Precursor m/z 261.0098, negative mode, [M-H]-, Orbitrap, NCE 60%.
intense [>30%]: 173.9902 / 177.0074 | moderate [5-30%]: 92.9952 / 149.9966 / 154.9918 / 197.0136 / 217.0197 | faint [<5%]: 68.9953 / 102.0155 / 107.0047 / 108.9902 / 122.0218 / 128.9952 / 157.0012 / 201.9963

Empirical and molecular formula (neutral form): C7H4F6N2O2
Annotated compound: 1-methyl-3,5-bis(trifluoromethyl)-1H-pyrazole-4-carboxylic acid
Resolved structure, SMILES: Cn1nc(C(F)(F)F)c(C(=O)O)c1C(F)(F)F
